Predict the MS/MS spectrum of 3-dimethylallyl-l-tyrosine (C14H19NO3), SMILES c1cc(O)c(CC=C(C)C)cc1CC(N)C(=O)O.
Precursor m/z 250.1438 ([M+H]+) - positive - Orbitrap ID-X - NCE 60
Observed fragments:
{Peak: 41.0385, Intensity: 0.36 = C3H5+ | Peak: 69.0696, Intensity: 0.88 = C5H9+ | Peak: 79.0539, Intensity: 0.71 = C6H7+ | Peak: 91.0540, Intensity: 0.40 = C7H7+ | Peak: 93.0696, Intensity: 0.11 = C7H9+ | Peak: 95.0488, Intensity: 0.25 = C6H7O+ | Peak: 103.0540, Intensity: 0.36 = C8H7+ | Peak: 105.0695, Intensity: 0.13 = C8H9+ | Peak: 107.0489, Intensity: 0.61 = C7H7O+ | Peak: 119.0489, Intensity: 0.12 = C8H7O+ | Peak: 120.0805, Intensity: 0.07 = C8H10N+ | Peak: 121.0646, Intensity: 0.23 = C8H9O+ | Peak: 130.0650, Intensity: 0.07 = C9H8N+ | Peak: 131.0489, Intensity: 0.36 = C9H7O+ | Peak: 133.0520, Intensity: 0.06 = C8H7NO+ | Peak: 133.0645, Intensity: 0.08 = C9H9O+ | Peak: 135.0438, Intensity: 1.00 = C8H7O2+ | Peak: 148.0754, Intensity: 0.13 = C9H10NO+ | Peak: 149.0595, Intensity: 0.06 = C9H9O2+}
